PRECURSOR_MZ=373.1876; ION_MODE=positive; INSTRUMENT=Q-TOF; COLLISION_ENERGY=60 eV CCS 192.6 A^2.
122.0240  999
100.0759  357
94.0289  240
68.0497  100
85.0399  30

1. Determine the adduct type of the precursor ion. [M+H]+
2. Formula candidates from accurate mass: C19H24N4O4 (+1.5 ppm), C14H33ClN4OS2 (+5.1 ppm), C17H21FN8O (-5.1 ppm), C21H28ClF3 (-7.6 ppm), C17H34Cl2O4 (-8.3 ppm); 71 CHNOPSFCl formulas within 10 ppm
3. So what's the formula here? C19H24N4O4
4. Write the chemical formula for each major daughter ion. 122.0240 C6H4NO2+, 100.0759 C5H10NO+, 94.0289 C5H4NO+, 68.0497 C4H6N+
5. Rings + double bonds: 10
6. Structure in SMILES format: COC1CC(c2nnc(C)o2)N(C(=O)c2ccc(OC3CCCC3)nc2)C1
